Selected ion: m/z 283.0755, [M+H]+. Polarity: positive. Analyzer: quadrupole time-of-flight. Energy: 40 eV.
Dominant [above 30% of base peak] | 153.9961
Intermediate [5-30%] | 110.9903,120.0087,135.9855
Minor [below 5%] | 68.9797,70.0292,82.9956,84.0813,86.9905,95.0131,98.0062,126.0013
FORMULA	C12H14N2O4S
SMILES	NC(=O)c1csc(C(=O)N2CCCC(C(=O)O)C2)c1
